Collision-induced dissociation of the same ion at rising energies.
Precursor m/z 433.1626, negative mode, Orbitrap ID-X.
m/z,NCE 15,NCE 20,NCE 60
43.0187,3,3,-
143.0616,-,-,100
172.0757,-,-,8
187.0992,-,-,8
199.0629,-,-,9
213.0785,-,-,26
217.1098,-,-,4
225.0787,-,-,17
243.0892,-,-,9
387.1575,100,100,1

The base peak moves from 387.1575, C21H19N6O2-, at the lowest energy to 143.0616, C9H7N2-, at the highest.
- which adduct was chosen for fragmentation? [M+HCOO]-
- From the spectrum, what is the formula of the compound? C21H20N6O2
- Candidate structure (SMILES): C1COCCN1c1nc2ccc(NC(=O)c3cn[nH]c3-c3ccccc3)cc2[nH]1
